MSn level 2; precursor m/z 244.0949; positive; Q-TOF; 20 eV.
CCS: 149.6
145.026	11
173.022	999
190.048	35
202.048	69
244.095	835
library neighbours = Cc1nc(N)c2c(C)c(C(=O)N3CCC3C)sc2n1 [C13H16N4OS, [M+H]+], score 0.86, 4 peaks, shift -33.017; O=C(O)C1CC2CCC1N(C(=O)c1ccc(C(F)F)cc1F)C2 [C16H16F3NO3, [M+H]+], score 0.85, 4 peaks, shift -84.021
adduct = [M+H-NH3]+
neutral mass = 260.1136
candidate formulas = C14H19ClF2 (-0.6 ppm), C12H15F3N2O (+2.0 ppm), C9H17ClN6O (-4.1 ppm); 17 CHNOPSFCl formulas within 10 ppm
formula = C12H15F3N2O
precursor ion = C12H13F3NO+
fragments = 202.048 C9H7F3NO+, 190.048 C8H7F3NO+, 173.022 C8H4F3O+
smiles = CC(CN)CNC(=O)c1ccc(C(F)(F)F)cc1
